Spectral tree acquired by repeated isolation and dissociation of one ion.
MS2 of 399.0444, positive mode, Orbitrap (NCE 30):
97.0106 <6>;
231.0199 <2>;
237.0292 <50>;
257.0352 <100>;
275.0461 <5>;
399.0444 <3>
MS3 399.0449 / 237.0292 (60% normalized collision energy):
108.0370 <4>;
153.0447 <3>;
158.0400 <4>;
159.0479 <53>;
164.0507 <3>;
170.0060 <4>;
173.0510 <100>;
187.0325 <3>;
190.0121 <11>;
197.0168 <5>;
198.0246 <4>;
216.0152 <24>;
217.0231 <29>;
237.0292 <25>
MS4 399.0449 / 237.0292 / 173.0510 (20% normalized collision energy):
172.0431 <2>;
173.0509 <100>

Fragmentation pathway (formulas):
C17H14F3N2O2S2+, minus C6H7FO2S gives C11H7F2N2S+
Which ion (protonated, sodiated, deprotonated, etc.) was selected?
[M+H]+
Molecular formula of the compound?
C17H13F3N2O2S2
SMILES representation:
O=C(Cc1cccs1)OC1CN(c2nc3c(C(F)(F)F)cccc3s2)C1
